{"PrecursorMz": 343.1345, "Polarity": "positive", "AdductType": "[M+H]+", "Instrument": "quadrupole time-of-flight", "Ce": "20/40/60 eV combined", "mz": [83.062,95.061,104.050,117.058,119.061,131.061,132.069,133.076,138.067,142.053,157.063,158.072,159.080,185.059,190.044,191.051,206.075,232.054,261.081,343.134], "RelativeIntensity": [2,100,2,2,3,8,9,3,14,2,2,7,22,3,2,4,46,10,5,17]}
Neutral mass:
342.1263
Which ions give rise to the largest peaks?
206.075 C10H12N3S+, 138.067 C6H8N3O+, 95.061 C5H7N2+
Formula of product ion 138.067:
C6H8N3O+
Going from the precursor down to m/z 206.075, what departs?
C6H7N3O
Formula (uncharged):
C16H18N6OS
Double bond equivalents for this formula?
11
Structure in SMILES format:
c1ccc(-n2ncc(SC)c2NC(=O)NCc2ccnn2C)cc1
Which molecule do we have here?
1-[(1-methyl-1H-pyrazol-5-yl)methyl]-3-[4-(methylsulfanyl)-1-phenyl-1H-pyrazol-5-yl]urea
